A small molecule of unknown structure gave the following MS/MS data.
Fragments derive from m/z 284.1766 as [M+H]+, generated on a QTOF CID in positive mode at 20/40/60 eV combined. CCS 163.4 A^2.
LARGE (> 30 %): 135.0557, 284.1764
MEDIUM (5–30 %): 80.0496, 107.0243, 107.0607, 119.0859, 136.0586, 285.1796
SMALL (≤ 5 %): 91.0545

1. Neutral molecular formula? C17H21N3O
2. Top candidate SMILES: Cc1ccccc1CCN(C)C(=O)c1cn2c(n1)CCC2
